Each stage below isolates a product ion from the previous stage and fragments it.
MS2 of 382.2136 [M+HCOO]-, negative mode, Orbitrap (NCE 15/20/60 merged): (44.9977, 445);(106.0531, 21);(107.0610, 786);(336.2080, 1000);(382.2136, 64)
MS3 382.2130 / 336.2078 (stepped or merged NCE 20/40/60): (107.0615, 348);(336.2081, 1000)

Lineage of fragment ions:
C22H28N3O3-, minus CH2O2 gives C21H26N3O-
1. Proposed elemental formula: C21H27N3O
2. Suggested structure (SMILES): O=C(NCC1(Cc2ccccc2)CCCCC1)C1CC1c1c[nH]cn1
